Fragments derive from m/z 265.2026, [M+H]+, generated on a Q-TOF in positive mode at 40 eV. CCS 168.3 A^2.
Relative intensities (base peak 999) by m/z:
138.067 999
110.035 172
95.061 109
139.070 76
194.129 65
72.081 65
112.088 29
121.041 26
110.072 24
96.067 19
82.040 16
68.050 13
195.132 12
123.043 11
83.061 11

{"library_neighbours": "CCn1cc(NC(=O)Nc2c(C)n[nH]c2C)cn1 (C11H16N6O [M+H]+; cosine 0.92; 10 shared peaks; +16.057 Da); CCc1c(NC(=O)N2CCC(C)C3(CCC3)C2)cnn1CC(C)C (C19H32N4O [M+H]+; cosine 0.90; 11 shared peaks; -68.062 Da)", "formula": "C14H24N4O", "smiles": "C=C(C)CNC(=O)Nc1cnn(CC(C)C)c1CC"}
